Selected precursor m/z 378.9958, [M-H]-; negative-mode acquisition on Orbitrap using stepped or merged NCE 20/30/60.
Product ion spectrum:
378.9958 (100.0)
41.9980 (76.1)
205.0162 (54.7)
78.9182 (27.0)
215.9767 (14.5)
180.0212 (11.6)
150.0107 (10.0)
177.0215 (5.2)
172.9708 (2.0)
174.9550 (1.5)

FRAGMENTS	215.9767 C6H7BrN3O-; 205.0162 C10H6ClN2O-; 150.0107 C8H5ClN-; 78.9182 Br-; 41.9980 CNO-
DIAGNOSTIC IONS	78.9182 = bromide, 41.9980 = cyanate
FORMULA	C15H14BrClN4O
RDBE	10
SMILES	Cc1c(Br)c(C(=O)NCc2cc3cc(Cl)ccc3[nH]2)nn1C
